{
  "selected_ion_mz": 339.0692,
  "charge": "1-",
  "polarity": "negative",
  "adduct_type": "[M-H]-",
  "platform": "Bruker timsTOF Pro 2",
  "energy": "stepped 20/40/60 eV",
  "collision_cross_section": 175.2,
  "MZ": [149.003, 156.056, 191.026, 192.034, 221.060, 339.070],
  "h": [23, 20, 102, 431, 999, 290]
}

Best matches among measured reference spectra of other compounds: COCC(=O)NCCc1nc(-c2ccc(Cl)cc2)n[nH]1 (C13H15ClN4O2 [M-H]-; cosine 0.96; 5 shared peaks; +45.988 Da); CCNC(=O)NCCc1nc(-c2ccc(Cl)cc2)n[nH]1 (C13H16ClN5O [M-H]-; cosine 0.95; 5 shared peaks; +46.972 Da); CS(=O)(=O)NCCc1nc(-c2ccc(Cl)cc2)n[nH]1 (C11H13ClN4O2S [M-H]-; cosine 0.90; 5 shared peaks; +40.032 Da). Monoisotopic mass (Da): 340.0761. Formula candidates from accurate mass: C14H17ClN4O2S (+1.2 ppm), C8H17Cl2F3N6O (-8.3 ppm), C20H14F2OS (+9.2 ppm); 108 CHNOPSFCl formulas within 10 ppm. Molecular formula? C14H17ClN4O2S. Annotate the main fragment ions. 221.060 C10H10ClN4-, 192.034 C9H7ClN3-. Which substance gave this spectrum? N-{2-[3-(4-chlorophenyl)-1H-1,2,4-triazol-5-yl]ethyl}but-3-ene-1-sulfonamide. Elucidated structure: C=CCCS(=O)(=O)NCCc1nc(-c2ccc(Cl)cc2)n[nH]1.
